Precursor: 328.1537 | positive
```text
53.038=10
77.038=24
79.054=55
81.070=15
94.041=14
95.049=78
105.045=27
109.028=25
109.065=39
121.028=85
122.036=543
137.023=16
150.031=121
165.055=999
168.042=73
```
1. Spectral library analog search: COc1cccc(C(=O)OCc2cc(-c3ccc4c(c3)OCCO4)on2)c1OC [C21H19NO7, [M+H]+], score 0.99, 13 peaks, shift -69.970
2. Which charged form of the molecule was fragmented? [M+H]+
3. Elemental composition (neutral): C19H21NO4
4. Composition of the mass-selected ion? C19H22NO4+
5. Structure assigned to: N-(isochroman-3-ylmethyl)-2,3-dimethoxybenzamide
6. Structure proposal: C1(CNC(=O)c2cccc(OC)c2OC)Cc2ccccc2CO1
7. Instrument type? Orbitrap ID-X
8. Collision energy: NCE 60
